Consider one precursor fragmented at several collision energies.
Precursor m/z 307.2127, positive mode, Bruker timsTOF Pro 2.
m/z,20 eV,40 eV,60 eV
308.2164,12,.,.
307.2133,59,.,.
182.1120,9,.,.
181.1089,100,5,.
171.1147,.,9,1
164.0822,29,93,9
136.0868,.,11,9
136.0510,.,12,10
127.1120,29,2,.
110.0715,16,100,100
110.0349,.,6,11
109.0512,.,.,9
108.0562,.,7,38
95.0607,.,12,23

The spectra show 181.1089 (C8H13N4O+) as the strongest signal at low energy, with 110.0715 (C5H8N3+) taking its place at high energy.
Question: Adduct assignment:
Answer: [M+H]+
Question: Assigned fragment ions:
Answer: 181.1089 C8H13N4O+, 164.0822 C8H10N3O+, 136.0868 C7H10N3+, 136.0510 C6H6N3O+, 127.1120 C8H15O+, 110.0715 C5H8N3+, 110.0349 C4H4N3O+, 108.0562 C5H6N3+
Question: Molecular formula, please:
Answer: C16H26N4O2
Question: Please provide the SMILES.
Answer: CC(CC1CCOCC1)NC1CCN(c2cnn(C)c2)C1=O
